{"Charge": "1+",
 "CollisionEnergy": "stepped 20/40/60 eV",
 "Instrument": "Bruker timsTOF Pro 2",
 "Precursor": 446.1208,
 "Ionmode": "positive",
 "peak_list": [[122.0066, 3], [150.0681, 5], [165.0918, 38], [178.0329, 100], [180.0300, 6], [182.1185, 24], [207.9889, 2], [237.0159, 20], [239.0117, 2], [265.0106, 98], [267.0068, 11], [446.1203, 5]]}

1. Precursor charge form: [M+H]+
2. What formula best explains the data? C21H23N3O4S2
3. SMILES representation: COc1ccc(CCNC(=O)CSc2nc3sc4c(c3c(=O)[nH]2)CCC4)cc1OC
